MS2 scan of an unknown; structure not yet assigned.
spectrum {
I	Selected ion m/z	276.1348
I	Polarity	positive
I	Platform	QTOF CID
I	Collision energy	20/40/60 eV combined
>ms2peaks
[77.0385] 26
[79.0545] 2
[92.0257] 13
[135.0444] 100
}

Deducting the [M+H]+ adduct from the precursor gives 276.1348 - 1.0073 = 275.1275 Da.
16 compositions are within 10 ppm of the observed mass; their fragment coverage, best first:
C14H17N3O3 +1.9 ppm, 100%
C9H18ClN7O +5.0 ppm, 100%
C8H18N7O2P +5.7 ppm, 100%
C11H21ClF3NO +4.2 ppm, 80%
C12H14FN7 -7.1 ppm, 29%
Fragment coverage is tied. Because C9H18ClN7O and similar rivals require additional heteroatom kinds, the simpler C14H17N3O3 is chosen (+1.9 ppm; RDBE 8).
Fragment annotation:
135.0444 C8H7O2+, loss of C6H11N3O; methylenedioxybenzyl or methoxybenzoyl
77.0385 C6H5+, loss of C8H13N3O3; phenyl
Assign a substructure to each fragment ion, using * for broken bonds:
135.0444 *C(=O)c1ccccc1OC
77.0385 *c1ccccc1*
Solution: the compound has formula C14H17N3O3 and SMILES COc1ccccc1C(=O)NC(C)(C)c1nc(C)no1.
